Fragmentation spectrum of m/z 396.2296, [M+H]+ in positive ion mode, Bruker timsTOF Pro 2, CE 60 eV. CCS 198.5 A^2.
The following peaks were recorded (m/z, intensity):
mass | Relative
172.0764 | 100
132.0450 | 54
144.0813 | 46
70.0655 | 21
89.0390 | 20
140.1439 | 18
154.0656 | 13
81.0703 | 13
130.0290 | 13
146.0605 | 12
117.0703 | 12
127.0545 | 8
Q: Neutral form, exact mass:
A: 395.2209
Q: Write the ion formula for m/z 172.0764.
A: C11H10NO+
Q: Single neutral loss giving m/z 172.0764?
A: C12H20N2O2
Q: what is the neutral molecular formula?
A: C23H29N3O3
Q: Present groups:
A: amide, lactam, benzene ring, piperidine
Q: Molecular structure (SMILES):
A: CC1CCN(C(=O)CNC(=O)C2c3ccccc3C(=O)N2C2CC2)CC12CCC2
